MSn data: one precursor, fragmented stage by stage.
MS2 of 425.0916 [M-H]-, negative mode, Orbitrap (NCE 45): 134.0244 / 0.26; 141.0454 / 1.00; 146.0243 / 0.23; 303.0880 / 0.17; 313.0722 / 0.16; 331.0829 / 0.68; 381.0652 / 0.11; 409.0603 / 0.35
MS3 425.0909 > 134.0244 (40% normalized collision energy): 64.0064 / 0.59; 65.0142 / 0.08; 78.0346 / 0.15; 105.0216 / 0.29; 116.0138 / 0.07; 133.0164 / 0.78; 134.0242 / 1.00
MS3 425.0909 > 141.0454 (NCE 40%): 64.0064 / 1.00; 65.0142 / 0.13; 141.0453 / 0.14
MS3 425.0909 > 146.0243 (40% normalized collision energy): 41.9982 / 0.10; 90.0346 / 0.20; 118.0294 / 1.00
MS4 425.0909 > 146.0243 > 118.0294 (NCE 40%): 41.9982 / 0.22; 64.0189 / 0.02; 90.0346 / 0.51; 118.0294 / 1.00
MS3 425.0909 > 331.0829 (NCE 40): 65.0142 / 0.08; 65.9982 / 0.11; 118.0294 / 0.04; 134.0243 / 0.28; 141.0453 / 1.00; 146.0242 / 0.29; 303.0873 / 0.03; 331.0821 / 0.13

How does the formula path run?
C20H17N4O5S- -(C2H6O2S)-> C18H11N4O3-
Q: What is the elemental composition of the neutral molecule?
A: C20H18N4O5S
Q: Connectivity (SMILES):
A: COc1cccc(-c2nc3c(c(S(C)(=O)=O)nn3-c3ccccc3)c(=O)[nH]2)c1OC
